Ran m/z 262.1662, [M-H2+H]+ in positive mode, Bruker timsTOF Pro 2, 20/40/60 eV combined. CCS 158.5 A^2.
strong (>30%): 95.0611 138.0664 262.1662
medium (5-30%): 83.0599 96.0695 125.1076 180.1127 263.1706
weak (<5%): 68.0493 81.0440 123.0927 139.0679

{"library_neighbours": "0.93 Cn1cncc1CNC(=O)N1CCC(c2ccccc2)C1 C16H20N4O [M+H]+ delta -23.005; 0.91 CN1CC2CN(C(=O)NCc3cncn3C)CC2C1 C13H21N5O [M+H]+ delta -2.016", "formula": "C13H21N5O", "smiles": "CN1CC2CCN(C(=O)NCc3cncn3C)C2C1"}
